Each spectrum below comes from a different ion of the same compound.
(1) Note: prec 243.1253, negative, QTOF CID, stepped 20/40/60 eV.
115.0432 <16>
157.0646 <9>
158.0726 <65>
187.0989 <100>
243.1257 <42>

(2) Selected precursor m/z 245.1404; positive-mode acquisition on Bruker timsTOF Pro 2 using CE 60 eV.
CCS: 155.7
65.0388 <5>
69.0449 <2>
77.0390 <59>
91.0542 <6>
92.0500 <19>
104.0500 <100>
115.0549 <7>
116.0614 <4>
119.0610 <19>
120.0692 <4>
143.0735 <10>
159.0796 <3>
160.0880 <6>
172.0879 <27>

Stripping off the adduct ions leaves 244.1326 from 243.1253 as [M-H]-, 244.1331 from 245.1404 as [M+H]+.
Question: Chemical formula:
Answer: C13H16N4O
Question: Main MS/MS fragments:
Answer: from the [M-H]- precursor, 187.0989 C10H11N4-, 158.0726 C9H8N3-
Question: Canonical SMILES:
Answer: CCC(=O)NCCc1nc(-c2ccccc2)n[nH]1
